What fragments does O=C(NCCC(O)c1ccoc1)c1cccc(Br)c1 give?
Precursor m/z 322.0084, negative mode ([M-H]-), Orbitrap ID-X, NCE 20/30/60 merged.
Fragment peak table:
mz                   RelativeIntensity %
197.9549             100
78.9182              75
322.0072             68
41.9980              19
67.0183              4
253.9810             4
109.0288             4
